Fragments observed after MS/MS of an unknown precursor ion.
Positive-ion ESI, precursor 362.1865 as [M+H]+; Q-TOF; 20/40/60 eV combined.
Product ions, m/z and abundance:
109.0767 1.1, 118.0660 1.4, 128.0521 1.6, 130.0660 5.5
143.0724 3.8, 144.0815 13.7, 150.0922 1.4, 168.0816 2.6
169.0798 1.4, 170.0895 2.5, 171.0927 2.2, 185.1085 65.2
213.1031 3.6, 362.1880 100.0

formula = C22H23N3O2
groups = amide, benzene ring, pyrazole
smiles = Cc1nn(-c2ccccc2)c(C)c1CC(=O)N1c2ccccc2OCC1C
